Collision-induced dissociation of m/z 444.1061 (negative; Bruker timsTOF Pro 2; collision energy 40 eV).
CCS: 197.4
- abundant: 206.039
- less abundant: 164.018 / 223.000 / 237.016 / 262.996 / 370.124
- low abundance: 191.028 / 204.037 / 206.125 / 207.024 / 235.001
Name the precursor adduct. [M-H]-
Molecular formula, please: C21H23N3O4S2
Anyone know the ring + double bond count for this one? 12
Inferred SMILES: COc1ccc(CCNC(=O)CSc2nc3sc4c(c3c(=O)[nH]2)CCC4)cc1OC
